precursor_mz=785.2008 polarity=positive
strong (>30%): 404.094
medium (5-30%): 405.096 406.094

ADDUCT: [2M+Na]+
NEUTRAL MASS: 381.1046
FORMULA: C18H20FNO5S
INSTRUMENT: Bruker timsTOF Pro 2
COLLISION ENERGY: 40 eV
CCS: 286.1
